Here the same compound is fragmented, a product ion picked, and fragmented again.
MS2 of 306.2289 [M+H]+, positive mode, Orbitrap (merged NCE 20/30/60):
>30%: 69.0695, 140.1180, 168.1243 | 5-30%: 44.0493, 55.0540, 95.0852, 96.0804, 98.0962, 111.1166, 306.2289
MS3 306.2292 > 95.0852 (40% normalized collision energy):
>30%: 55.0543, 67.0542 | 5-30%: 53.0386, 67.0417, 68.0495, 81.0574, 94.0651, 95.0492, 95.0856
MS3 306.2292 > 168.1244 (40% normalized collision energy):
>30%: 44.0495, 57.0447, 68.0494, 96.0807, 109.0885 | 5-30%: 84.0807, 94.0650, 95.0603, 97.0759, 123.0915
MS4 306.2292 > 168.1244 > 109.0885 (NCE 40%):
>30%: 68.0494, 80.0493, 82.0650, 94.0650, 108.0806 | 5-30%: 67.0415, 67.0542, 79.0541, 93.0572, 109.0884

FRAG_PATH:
C16H28N5O+ -(C9H17N5O)-> C7H11+
C16H28N5O+ -(C9H14O)-> C7H14N5+ -(H3N4)-> C7H11N+
Question: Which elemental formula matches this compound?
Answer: C16H27N5O
Question: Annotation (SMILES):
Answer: CC1CCCCC1CC(=O)N1CCCC(Cc2nn[nH]n2)C1
